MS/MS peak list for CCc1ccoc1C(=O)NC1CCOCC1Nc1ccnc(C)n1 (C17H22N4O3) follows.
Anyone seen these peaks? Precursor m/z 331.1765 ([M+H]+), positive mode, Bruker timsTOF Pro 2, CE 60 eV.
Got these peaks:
| m/z | intensidade |
| ----- | ----- |
| 67.054 | 14 |
| 69.045 | 14 |
| 77.039 | 12 |
| 81.045 | 8 |
| 83.050 | 14 |
| 93.045 | 18 |
| 94.053 | 8 |
| 95.050 | 18 |
| 95.061 | 26 |
| 109.077 | 17 |
| 110.072 | 65 |
| 122.072 | 26 |
| 123.045 | 100 |
| 136.088 | 25 |
| 162.103 | 8 |
| 164.083 | 9 |
CCS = 185.5
